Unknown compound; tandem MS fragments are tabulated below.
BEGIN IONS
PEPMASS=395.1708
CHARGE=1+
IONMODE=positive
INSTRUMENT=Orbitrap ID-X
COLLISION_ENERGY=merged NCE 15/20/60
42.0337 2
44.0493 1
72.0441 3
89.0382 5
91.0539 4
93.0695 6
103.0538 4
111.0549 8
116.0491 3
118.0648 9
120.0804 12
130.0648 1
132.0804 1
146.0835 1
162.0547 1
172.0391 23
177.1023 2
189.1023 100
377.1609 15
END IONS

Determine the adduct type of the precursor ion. [M+H]+
Neutral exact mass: 394.1641
Which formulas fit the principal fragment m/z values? 377.1609 C21H21N4O3+; 189.1023 C11H13N2O+; 172.0391 C10H6NO2+
Composition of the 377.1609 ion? C21H21N4O3+
Give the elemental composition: C21H22N4O4
Notes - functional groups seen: amide, alcohol, benzene ring, piperidine, pyrazole
Any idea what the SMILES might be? Cn1cc2c(n1)C(O)CC1(CCN(C(=O)c3ccc(-c4cnco4)cc3)CC1)O2
